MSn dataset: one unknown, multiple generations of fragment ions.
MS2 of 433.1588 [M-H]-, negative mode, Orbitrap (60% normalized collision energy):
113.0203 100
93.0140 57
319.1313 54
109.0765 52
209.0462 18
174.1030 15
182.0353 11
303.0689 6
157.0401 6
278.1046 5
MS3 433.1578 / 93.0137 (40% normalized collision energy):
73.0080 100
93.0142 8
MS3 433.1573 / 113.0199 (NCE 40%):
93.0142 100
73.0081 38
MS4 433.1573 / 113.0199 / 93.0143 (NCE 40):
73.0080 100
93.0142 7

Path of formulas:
C23H19F2N6O-, minus C17H17FN6O gives C6H2F-
C23H19F2N6O-, minus C17H16N6O gives C6H3F2-, minus FH gives C6H2F-
- Assigned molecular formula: C23H20F2N6O
- Which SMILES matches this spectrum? c1cc(NC(=O)c2c(F)cccc2F)ccc1Nc1ccc(-n2nc(C)c(C)c2C)nn1
